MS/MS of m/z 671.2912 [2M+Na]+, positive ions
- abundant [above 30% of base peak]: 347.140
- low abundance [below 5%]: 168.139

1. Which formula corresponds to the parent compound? C16H24N2O3S
2. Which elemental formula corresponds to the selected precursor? C32H48N4NaO6S2+
3. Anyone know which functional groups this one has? amide; aniline nitrogen; sulfonamide; benzene ring
4. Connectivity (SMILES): CC1CCCC(C(=O)NCCS(=O)(=O)Nc2ccccc2)C1
5. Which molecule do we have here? 3-methyl-N-[2-(phenylsulfamoyl)ethyl]cyclohexane-1-carboxamide
6. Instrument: Bruker timsTOF Pro 2
7. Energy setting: 20/40/60 eV combined
8. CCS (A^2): 258.2
